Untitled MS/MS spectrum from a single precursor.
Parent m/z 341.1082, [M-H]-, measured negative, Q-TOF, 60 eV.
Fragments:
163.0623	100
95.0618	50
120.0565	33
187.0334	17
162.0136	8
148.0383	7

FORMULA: C17H18N4O2S
SMILES: c1(OC)ccc(C)cc1-c1csc(NC(=O)c2cnn(C)c2C)n1
